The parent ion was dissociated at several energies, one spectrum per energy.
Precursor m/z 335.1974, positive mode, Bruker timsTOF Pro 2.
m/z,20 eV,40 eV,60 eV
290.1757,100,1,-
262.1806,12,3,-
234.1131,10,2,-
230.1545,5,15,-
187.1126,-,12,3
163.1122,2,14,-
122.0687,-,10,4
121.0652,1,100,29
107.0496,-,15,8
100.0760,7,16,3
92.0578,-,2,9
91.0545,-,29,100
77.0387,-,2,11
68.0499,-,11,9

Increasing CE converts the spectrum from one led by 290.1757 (C17H24NO3+) to one led by 91.0545 (C7H7+).
Ion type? [M+H]+. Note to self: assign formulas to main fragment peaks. 290.1757 C17H24NO3+; 262.1806 C16H24NO2+; 234.1131 C13H16NO3+; 230.1545 C15H20NO+; 163.1122 C11H15O+; 107.0496 C7H7O+; 100.0760 C5H10NO+; 91.0545 C7H7+. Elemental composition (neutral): C18H26N2O4. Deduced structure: COC1CC(C(N)=O)N(C(=O)COc2ccccc2C(C)(C)C)C1.
